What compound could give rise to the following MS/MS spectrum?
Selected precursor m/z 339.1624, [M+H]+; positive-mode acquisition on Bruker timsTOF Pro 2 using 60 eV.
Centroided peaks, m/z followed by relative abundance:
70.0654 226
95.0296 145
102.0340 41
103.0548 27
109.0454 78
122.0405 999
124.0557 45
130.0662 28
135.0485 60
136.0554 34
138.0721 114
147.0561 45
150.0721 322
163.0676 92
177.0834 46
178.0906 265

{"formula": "C19H19FN4O", "smiles": "O=c1[nH]c(CN2CCN(c3ccccc3F)CC2)nc2ccccc12", "name": "2-{[4-(2-fluorophenyl)piperazin-1-yl]methyl}-3,4-dihydroquinazolin-4-one"}
